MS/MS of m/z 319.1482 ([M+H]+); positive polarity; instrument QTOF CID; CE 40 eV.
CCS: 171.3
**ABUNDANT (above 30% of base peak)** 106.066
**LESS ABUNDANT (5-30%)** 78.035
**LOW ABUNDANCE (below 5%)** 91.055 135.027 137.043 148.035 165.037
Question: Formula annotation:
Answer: C17H22N2O2S
Question: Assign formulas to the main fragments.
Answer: 106.066 C7H8N+; 78.035 C5H4N+
Question: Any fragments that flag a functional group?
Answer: 91.055 = benzyl/tropylium
Question: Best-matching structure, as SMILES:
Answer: C(C)(c1ccccn1)N(C)S(=O)(=O)c1ccccc1C(C)C
Question: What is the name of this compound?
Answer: N-methyl-2-(propan-2-yl)-N-[1-(pyridin-2-yl)ethyl]benzene-1-sulfonamide
